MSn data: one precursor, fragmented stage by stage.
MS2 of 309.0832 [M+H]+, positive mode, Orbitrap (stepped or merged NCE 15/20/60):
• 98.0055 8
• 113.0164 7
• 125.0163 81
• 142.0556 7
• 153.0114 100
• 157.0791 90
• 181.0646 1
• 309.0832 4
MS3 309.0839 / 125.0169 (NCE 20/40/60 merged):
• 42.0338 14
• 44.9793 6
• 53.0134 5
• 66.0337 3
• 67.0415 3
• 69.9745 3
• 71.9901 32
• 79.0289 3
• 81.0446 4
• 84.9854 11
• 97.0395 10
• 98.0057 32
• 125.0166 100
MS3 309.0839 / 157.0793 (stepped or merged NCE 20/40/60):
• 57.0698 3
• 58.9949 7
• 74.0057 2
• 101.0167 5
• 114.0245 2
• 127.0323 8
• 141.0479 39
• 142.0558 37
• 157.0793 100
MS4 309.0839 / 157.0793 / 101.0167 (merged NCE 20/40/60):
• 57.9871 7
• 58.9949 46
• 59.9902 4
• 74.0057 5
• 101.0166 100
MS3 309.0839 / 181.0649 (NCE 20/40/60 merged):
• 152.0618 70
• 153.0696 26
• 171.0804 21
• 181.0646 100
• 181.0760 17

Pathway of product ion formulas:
C13H17N4OS2+, minus C8H12N2OS gives C5H5N2S+
C13H17N4OS2+, minus C6H4N2OS gives C7H13N2S+, minus C4H8 gives C3H5N2S+
Formula: C13H16N4OS2
Name: N-(4-tert-butyl-1,3-thiazol-2-yl)-2-(2-pyrimidinylsulfanyl)acetamide
Smiles: CC(C)(C)c1csc(NC(=O)CSc2ncccn2)n1
